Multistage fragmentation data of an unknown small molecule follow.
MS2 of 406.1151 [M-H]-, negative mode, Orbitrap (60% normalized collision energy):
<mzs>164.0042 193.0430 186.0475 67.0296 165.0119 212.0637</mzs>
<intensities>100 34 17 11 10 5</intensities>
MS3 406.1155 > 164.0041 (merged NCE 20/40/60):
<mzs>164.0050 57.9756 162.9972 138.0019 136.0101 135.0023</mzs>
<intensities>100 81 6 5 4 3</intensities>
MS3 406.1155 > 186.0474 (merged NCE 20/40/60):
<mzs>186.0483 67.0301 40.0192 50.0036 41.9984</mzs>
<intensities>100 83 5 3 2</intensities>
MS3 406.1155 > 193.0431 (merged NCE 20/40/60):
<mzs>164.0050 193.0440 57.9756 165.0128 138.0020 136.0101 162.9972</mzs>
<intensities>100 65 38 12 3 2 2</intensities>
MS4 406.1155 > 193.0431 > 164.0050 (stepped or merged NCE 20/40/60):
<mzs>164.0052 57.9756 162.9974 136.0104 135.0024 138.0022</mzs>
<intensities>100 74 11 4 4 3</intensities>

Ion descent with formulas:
C18H18F2N5O2S- -(C9H9F2N3O)-> C9H9N2OS- -(C2H5)-> C7H4N2OS-
Formula	C18H19F2N5O2S
Smiles	CCOc1cccc2sc(N3CCN(c4nc(C(F)F)cc(=O)[nH]4)CC3)nc12
